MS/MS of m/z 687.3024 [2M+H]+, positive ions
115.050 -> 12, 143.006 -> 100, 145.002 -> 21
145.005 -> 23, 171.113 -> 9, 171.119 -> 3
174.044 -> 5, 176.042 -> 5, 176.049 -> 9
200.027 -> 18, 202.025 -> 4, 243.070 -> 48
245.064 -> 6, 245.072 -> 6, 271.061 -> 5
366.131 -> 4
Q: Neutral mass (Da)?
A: 343.1463
Q: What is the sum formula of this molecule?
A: C16H23ClFN3O2
Q: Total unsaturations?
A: 6
Q: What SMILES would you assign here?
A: CCC(C)NC(=O)C(C)NC(=O)N(C)Cc1ccc(Cl)c(F)c1
Q: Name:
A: N-(butan-2-yl)-2-({[(4-chloro-3-fluorophenyl)methyl](methyl)carbamoyl}amino)propanamide
Q: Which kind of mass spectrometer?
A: Bruker timsTOF Pro 2
Q: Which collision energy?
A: 60 eV
Q: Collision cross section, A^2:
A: 254.1
